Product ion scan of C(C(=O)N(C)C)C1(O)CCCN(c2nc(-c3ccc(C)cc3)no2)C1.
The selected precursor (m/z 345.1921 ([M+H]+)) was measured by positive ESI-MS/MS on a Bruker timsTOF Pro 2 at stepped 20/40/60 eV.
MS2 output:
{"peak_list": [[72.0445, 20, "C3H6NO+"], [79.0541, 2, "C6H7+"], [82.0655, 3, "C5H8N+"], [91.0544, 7, "C7H7+"], [94.0653, 2, "C6H8N+"], [96.0811, 17, "C6H10N+"], [122.0605, 4, "C7H8NO+"], [125.0835, 3], [140.1072, 3, "C8H14NO+"], [159.0557, 6, "C9H7N2O+"], [167.1182, 3, "C9H15N2O+"], [169.1345, 6, "C9H17N2O+"], [195.1137, 32], [213.1243, 100], [282.1234, 3, "C16H16N3O2+"], [327.1825, 2, "C18H23N4O2+"], [345.1930, 17, "C18H25N4O3+"]]}
CCS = 180.3
